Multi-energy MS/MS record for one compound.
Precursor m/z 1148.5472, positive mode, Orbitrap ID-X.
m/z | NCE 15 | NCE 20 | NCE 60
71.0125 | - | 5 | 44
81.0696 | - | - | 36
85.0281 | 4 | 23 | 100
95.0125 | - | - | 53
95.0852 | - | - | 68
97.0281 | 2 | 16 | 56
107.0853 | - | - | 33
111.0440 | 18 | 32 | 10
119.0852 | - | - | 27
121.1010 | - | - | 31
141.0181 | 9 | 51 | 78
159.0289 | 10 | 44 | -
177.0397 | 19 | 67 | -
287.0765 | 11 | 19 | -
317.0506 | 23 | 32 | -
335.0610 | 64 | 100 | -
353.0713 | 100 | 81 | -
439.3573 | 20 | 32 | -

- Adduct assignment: [M+NH4]+
- Peak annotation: 439.3573 C30H47O2+; 287.0765 C12H15O8+; 121.1010 C9H13+; 119.0852 C9H11+; 111.0440 C6H7O2+; 107.0853 C8H11+; 97.0281 C5H5O2+; 95.0125 C5H3O2+
- From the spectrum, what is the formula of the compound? C54H82O25
- Enter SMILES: CC1OC(OC2C(OC3C(OC4C(OC5CCC6(C)C(CCC7(C)C6CC=C6C8CC(C)(C(=O)O)CCC8(C)CCC67C)C5(C)C)OC(C(=O)O)C(O)C4O)OC(C(=O)O)C(O)C3O)OC(C(=O)O)C(O)C2O)C(O)C(O)C1O
